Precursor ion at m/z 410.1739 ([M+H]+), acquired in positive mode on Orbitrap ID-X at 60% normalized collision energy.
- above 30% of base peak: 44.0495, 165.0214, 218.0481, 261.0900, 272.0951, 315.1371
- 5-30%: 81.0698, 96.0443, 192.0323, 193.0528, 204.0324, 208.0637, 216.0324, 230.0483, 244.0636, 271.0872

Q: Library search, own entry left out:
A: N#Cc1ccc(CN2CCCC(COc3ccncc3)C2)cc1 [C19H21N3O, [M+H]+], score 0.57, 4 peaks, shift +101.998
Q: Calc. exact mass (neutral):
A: 409.1669
Q: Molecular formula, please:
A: C22H24ClN5O
Q: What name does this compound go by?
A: Balovaptan
Q: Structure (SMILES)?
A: CN1Cc2cc(Cl)ccc2-n2c(nnc2C2CCC(Oc3ccccn3)CC2)C1
